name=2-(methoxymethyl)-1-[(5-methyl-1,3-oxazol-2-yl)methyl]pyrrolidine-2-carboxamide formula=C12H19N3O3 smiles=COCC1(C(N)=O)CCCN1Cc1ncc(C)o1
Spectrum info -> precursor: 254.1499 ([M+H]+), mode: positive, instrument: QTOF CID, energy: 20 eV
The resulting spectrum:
high (30-100%)	114.092 [C6H12NO+] / 171.113 [C8H15N2O2+] / 209.129 [C11H17N2O2+]
mid (5-30%)	113.084 [C6H11NO+] / 177.103 [C10H13N2O+] / 222.124 [C11H16N3O2+] / 254.151 [C12H20N3O3+]
low (0-5%)	96.045 [C5H6NO+] / 126.092 [C7H12NO+] / 139.087 [C7H11N2O+]
Collision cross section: 153.7
